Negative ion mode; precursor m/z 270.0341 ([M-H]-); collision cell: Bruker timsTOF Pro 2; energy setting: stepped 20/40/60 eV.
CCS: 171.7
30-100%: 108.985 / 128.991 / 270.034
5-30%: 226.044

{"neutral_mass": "271.0411", "formula": "C12H11ClFNO3", "precursor_ion": "C12H10ClFNO3-", "smiles": "O=C(O)C1CCN(C(=O)c2ccc(Cl)cc2F)C1", "name": "1-(4-chloro-2-fluorobenzoyl)pyrrolidine-3-carboxylic acid"}
